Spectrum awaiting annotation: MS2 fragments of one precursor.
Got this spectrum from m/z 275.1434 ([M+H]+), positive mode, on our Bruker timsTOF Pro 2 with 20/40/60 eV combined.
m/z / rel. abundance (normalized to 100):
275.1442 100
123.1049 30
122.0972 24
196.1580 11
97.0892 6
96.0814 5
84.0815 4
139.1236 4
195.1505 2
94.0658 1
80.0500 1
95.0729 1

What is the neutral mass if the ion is [M+H]+? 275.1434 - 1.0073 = 274.1361 Da.
Formula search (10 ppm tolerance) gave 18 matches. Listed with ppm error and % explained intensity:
C12H20ClFN4 +0.3 ppm, 86%
C10H16F2N6O +2.8 ppm, 86%
C12H22N2O3S +3.7 ppm, 99%
C13H15FN6 +6.9 ppm, 86%
C7H20F2N6OS -9.5 ppm, 87%
C7H20F2N6OS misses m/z 139.1236; C12H22N2O3S gets it as C8H15N2+.
Formula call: C12H22N2O3S | +3.7 ppm | RDBE 3
Explaining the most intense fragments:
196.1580 C11H20N2O+, loss of CH3O2S
139.1236 C8H15N2+, loss of C4H8O3S
123.1049 C8H13N+, loss of C4H10NO3S
122.0972 C8H12N+, loss of C4H11NO3S
97.0892 C6H11N+, loss of C6H12NO3S
96.0814 C6H10N+, loss of C6H13NO3S
84.0815 C5H10N+, loss of C7H13NO3S; tetrahydropyridinium (piperidine type)
Assigned: 2-methanesulfonyl-N-(octahydroindolizin-1-yl)propanamide / C12H22N2O3S / CC(C(=O)NC1CCN2CCCCC12)S(C)(=O)=O
